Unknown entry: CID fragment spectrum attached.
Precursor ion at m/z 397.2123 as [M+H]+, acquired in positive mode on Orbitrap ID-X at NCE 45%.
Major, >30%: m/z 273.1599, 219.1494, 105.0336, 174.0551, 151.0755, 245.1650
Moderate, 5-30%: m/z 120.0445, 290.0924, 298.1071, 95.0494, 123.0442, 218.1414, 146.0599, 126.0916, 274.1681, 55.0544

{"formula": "C23H28N2O4", "smiles": "COc1ccccc1OC(C)C(=O)Nc1cccc(C(=O)N2CCC(C)CC2)c1"}
